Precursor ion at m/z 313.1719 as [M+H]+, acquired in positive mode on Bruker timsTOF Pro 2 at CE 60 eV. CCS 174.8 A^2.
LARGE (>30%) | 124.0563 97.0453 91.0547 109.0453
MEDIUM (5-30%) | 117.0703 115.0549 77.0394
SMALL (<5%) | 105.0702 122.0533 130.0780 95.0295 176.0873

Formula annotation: C19H21FN2O. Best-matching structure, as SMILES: NC(=O)C(c1ccc(F)cc1)N1CCCC(c2ccccc2)C1.
